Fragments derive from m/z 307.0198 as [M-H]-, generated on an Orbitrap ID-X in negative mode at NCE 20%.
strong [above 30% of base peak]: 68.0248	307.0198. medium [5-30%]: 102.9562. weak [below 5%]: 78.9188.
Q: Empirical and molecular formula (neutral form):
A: C12H13BrN4O
Q: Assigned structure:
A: CC(CNC(=O)c1cccc(Br)c1)n1cncn1
Q: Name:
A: 3-Bromo-N-(2-[1,2,4]triazol-1-yl-propyl)-benzamide
